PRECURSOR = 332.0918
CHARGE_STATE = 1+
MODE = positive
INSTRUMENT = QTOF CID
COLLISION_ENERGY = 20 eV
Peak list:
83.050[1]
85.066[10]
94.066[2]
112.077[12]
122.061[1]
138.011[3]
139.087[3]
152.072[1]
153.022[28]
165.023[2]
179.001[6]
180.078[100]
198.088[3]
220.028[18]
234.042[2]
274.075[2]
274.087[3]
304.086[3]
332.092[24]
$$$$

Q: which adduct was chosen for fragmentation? [M+H]+. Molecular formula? C15H14ClN5O2. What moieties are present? benzene ring; aryl chloride. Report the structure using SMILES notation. CC1(Cn2cc(-c3nc(-c4ccccc4Cl)no3)nn2)COC1.
